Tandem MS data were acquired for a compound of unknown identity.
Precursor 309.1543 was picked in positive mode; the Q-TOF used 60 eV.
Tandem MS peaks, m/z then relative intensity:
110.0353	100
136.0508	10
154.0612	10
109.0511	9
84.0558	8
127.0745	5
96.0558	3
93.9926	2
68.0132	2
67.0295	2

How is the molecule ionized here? [M+H]+
Anyone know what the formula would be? C12H19F3N4O2
Deduced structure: CC(C)(C)C(NC(=O)c1cnn(CCO)c1N)C(F)(F)F
